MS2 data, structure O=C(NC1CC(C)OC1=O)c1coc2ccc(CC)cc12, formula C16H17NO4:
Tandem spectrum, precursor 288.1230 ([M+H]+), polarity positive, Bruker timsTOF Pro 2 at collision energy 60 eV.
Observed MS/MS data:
W [below 5%]: 145.066 / 129.035 / 127.056 / 89.039. M [5-30%]: 158.037 / 117.070. S [above 30% of base peak]: 173.061 / 130.042 / 115.055 / 102.047 / 91.055.
